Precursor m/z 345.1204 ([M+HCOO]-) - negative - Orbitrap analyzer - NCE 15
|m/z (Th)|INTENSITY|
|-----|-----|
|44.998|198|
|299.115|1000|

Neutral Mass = 300.1222
Formula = C15H16N4O3
Fragments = 299.115 C15H15N4O3-
Groups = amide, methoxy, benzene ring
Smiles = COc1cccc(C(=O)NCCNC(=O)c2cnccn2)c1
